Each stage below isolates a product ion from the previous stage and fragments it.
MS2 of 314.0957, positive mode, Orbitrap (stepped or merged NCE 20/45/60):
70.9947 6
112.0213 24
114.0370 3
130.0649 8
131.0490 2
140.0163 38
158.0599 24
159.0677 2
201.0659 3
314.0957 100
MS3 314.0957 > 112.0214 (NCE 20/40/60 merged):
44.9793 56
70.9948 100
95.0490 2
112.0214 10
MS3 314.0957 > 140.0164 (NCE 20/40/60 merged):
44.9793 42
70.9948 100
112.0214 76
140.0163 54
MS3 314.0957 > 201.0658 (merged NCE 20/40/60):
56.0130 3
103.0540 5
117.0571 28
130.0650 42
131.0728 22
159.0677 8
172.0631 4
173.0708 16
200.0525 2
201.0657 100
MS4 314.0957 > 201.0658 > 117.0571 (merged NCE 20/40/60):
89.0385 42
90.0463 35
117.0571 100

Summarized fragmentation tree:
C16H16N3O2S+ -(C11H10N2O2)-> C5H6NS+
C16H16N3O2S+ -(C10H10N2O)-> C6H6NOS+
C16H16N3O2S+ -(C5H7NS)-> C11H9N2O2+ -(C3H2NO2)-> C8H7N+
Adduct: [M+H]+
Formula: C16H15N3O2S
Smiles: Cc1nc(C)c(C(=O)NCc2ccc(-c3ccco3)nc2)s1
